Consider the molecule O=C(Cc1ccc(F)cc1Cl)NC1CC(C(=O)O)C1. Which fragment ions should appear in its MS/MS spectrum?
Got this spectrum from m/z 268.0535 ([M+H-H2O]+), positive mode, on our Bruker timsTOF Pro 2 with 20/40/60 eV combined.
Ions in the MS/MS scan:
71.0492 9
98.0607 50
99.0445 8
107.0301 14
108.0374 9
143.0069 100
268.0541 42
Collision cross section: 153.5
